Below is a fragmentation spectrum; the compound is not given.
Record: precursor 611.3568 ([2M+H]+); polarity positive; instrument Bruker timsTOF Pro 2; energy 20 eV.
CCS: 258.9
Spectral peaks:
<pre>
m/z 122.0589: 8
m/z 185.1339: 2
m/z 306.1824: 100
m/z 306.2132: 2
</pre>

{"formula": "C16H23N3O3", "smiles": "CCc1[nH]ccc1C(=O)NC1CCC(=O)NC1C1CCCO1", "name": "2-ethyl-N-[(2S,3S)-6-oxo-2-(oxolan-2-yl)piperidin-3-yl]-1H-pyrrole-3-carboxamide"}
